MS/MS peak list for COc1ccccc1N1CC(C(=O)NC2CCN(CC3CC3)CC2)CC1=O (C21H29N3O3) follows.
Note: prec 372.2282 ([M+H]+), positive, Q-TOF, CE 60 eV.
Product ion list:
# INTENSE [over 30%]
120.0454 [C7H6NO+]	121.0531 [C7H7NO+]	136.0769 [C8H10NO+]
# MODERATE [5 to 30%]
84.0814 [C5H10N+]	91.0550 [C7H7+]	93.0580 [C6H7N+]	138.1288 [C9H16N+]
# FAINT [up to 5%]
82.0658 [C5H8N+]	106.0665 [C7H8N+]	118.0657 [C8H8N+]	134.0613 [C8H8NO+]	162.0927 [C10H12NO+]
